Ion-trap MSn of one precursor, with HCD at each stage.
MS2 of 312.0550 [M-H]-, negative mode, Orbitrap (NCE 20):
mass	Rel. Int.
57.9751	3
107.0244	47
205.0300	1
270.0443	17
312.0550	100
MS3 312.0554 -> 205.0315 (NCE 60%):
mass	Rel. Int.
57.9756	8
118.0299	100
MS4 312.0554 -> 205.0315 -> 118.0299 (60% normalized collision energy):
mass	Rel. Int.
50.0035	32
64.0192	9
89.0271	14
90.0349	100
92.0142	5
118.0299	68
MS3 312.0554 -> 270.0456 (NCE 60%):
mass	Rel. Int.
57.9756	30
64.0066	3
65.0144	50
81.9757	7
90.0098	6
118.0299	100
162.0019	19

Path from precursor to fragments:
C14H10N5O2S- -(C2H2O)-> C12H8N5OS-
{"formula": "C14H11N5O2S", "name": "methyl 4-[6-(5-methyl-4-isoxazolyl)[1,2,4]triazolo[3,4-b][1,3,4]thiadiazol-3-yl]phenyl ether", "smiles": "COc1ccc(-c2nnc3sc(-c4cnoc4C)nn23)cc1"}
